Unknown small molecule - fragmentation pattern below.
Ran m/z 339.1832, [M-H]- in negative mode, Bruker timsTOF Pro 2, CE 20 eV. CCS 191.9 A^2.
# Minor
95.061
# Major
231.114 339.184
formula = C19H24N4O2
smiles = CCc1cc(CNC(=O)C2CCN(C(=O)c3ccccc3)CC2)[nH]n1
